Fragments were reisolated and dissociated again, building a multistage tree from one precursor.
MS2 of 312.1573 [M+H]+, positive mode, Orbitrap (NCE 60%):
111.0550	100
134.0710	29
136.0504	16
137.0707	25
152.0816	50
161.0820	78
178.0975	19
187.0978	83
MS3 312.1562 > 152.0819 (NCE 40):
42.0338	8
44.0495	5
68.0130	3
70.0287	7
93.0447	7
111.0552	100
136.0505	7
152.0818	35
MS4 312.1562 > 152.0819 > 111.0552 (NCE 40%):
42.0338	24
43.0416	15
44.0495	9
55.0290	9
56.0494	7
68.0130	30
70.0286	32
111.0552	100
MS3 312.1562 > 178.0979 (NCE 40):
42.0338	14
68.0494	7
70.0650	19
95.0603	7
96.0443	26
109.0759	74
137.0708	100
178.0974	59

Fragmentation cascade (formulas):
C15H18N7O+ -(C8H8N4)-> C7H10N3O+ -(C2H3N)-> C5H7N2O+
C15H18N7O+ -(C6H6N4)-> C9H12N3O+
1. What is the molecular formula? C15H17N7O
2. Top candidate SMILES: COc1cc(N2CCN(c3ccn4nccc4n3)CC2)ncn1
